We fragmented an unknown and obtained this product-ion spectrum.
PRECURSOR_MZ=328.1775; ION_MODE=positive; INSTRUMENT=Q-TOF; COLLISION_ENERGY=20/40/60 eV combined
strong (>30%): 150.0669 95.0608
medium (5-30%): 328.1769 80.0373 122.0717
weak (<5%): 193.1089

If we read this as [M+H]+, the neutral should be 328.1775 - 1.0073 = 327.1702 Da.
Mass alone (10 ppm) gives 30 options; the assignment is C17H21N5O2, error +2.1 ppm, RDBE 10.
How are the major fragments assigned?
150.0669 C7H8N3O+, loss of C10H14N2O
122.0717 C6H8N3+, loss of C11H14N2O2
95.0608 C5H7N2+, loss of C12H15N3O2
80.0373 C4H4N2+, loss of C13H18N3O2
The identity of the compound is CN(C)c1cnc(C(=O)N2CCN(c3cccc(O)c3)CC2)cn1, formula C17H21N5O2.
